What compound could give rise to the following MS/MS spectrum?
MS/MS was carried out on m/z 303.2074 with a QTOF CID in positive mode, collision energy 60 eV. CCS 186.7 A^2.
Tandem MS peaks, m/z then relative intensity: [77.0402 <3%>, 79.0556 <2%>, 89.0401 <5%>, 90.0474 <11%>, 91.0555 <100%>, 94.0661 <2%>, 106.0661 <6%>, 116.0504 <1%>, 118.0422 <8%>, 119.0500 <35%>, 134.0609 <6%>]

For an [M+H]+ ion, the uncharged species has mass 303.2074 - 1.0073 = 302.2001 Da.
My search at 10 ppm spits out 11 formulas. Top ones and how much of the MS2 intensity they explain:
C11H26N8S 0.0 ppm, 66%
C18H26N2O2 +2.3 ppm, 94%
C11H23FN8O +7.4 ppm, 76%
Fragment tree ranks C18H26N2O2 first (+2.3 ppm, RDBE 7).
Explained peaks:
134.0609 C8H8NO+, loss of C10H19NO
119.0500 C8H7O+, loss of C10H20N2O
118.0422 C8H6O+, loss of C10H21N2O
106.0661 C7H8N+, loss of C11H19NO2
91.0555 C7H7+, loss of C11H20N2O2; benzyl/tropylium
90.0474 C7H6+, loss of C11H21N2O2
89.0401 C7H5+, loss of C11H22N2O2
77.0402 C6H5+, loss of C12H22N2O2; phenyl
Note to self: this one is CC(C)CNC(=O)c1cccc(CN2CC(O)C3(CC3)C2)c1, C18H26N2O2.
